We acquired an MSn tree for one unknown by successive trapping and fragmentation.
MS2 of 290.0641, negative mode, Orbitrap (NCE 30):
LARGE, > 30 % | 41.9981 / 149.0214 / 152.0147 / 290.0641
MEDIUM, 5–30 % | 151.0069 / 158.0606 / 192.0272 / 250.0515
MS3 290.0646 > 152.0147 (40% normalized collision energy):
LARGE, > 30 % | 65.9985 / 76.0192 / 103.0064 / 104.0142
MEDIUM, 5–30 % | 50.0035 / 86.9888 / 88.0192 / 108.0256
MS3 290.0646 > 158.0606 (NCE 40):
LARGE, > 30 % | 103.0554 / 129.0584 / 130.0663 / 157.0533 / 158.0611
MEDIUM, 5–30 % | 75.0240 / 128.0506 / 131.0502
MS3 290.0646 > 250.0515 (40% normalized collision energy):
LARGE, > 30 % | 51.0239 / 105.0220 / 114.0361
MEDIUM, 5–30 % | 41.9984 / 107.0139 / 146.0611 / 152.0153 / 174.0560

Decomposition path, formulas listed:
C12H11F3NO4- -(C2H3F3O3)-> C10H8NO-
C12H11F3NO4- -(F2H2)-> C12H9FNO4-
PRECURSOR_TYPE:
[M-H]-
Write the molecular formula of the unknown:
C12H12F3NO4
SMILES:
Cc1occ(C(F)(F)F)c1C(=O)NCC1(C(=O)O)CC1
